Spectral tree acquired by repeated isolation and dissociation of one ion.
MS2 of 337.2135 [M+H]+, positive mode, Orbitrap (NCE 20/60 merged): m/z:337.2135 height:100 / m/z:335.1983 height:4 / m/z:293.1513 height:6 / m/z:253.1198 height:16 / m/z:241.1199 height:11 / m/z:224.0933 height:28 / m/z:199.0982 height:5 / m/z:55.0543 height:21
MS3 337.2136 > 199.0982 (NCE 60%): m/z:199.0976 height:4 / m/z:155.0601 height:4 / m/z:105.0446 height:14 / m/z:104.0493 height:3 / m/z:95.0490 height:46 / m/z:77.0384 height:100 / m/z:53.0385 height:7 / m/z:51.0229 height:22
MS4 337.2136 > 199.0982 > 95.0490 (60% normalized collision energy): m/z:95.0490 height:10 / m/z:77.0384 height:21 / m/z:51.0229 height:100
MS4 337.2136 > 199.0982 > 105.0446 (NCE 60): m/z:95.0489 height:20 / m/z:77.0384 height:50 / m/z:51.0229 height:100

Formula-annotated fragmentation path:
C19H25N6+ -(C8H14N2)-> C11H11N4+
Q: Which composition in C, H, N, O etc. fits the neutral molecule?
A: C19H24N6
Q: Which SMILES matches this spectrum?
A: c12nc(N3CC(C)CC(C)C3)nc(Nc3ccccc3)c1cnn2C
